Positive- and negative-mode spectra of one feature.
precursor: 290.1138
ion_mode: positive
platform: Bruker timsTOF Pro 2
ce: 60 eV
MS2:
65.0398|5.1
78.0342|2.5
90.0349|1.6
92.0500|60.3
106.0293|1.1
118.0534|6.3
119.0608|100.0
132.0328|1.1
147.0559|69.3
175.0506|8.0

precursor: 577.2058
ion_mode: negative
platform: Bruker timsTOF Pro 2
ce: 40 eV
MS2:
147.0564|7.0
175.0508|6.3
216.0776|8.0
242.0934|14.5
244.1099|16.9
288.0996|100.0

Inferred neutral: 289.1065 from 290.1138 as [M+H]+; 289.1065 from 577.2058 as [2M-H]-
Formula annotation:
C14H15N3O4
Assigned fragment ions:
from the [M+H]+ precursor, 175.0506 C9H7N2O2+; 147.0559 C8H7N2O+; 119.0608 C7H7N2+; 118.0534 C7H6N2+; 65.0398 C5H5+
Tentative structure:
Cn1c(=O)[nH]c2ccc(C(=O)N3CCCC3C(=O)O)cc21
